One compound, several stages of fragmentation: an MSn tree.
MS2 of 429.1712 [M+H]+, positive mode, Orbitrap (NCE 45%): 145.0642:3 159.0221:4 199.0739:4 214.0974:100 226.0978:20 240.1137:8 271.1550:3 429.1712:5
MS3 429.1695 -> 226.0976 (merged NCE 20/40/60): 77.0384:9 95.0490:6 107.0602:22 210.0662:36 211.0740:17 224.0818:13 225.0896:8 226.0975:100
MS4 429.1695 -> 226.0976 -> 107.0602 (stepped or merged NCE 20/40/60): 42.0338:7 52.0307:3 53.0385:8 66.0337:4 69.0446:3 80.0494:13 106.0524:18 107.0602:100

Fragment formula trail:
C20H25N6O3S+ -(C7H13N3O2S)-> C13H12N3O+
{"formula": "C20H24N6O3S", "smiles": "COc1ccccc1-c1ccc(N2CC(N(C)S(=O)(=O)c3c(C)n[nH]c3C)C2)nn1"}
